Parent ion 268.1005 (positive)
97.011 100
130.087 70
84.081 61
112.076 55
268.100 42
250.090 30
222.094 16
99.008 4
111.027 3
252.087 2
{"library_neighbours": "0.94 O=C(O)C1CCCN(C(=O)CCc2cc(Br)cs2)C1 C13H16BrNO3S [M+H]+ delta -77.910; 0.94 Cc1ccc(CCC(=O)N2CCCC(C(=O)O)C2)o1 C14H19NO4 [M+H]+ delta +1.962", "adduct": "[M+H]+", "candidate_formulas": "C11H11F2N5O (+0.2 ppm), C13H17NO3S (+1.2 ppm), C11H19F2NS2 (+2.0 ppm), C11H14FN5S (-8.1 ppm); 17 CHNOPSFCl formulas within 10 ppm", "formula": "C13H17NO3S", "fragments": "250.090 C13H16NO2S+, 130.087 C6H12NO2+, 112.076 C6H10NO+, 97.011 C5H5S+, 84.081 C5H10N+", "neutral_losses": "H2O (water) to 250.090", "rdbe": "6", "groups": "carboxylic acid, amide, piperidine, thiophene", "smiles": "O=C(O)C1CCCN(C(=O)CCc2cccs2)C1", "instrument": "Bruker timsTOF Pro 2", "collision_energy": "20/40/60 eV combined", "ccs": "154.7"}
